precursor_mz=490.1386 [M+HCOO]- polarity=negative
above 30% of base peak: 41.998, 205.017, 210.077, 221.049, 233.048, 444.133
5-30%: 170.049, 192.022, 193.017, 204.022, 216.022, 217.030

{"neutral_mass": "445.1404", "formula": "C22H24ClN3O5", "fragments": "444.133 C22H23ClN3O5-; 233.048 C12H10ClN2O-; 221.049 C11H10ClN2O-; 210.077 C10H12NO4-; 41.998 CNO-", "neutral_losses": "CH2O2 (formic acid from the adduct) to 444.133", "class": "Organoheterocyclic compounds / Piperidines", "smiles": "COc1cc(C(=O)N2CCC3(CC2)NC(=O)c2ccc(Cl)cc2N3)cc(OC)c1OC", "name": "7'-CHLORO-1-(3,4,5-TRIMETHOXYBENZOYL)-3',4'-DIHYDRO-1'H-SPIRO[PIPERIDINE-4,2'-QUINAZOLIN]-4'-ONE", "instrument": "Orbitrap ID-X, MSn scans merged into one pseudo-MS2", "collision_energy": "NCE 15/20/40/60 merged"}
